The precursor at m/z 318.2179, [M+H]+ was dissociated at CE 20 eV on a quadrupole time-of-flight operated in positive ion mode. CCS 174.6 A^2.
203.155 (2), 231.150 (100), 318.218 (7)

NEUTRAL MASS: 317.2103
FORMULA: C18H27N3O2
FRAGMENTS: 231.150 C14H19N2O+
SMILES: CC(C)N1CCC(Nc2ccccc2CN2CCOCC2)C1=O
